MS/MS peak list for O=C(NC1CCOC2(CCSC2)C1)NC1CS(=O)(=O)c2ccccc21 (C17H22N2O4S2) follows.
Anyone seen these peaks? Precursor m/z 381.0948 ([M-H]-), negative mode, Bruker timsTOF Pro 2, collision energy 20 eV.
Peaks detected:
118.0657 | 0.153 / 144.0432 | 0.029 / 182.0283 | 1.000 / 317.1329 | 0.201 / 381.0966 | 0.424
Ion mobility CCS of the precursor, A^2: 188.2
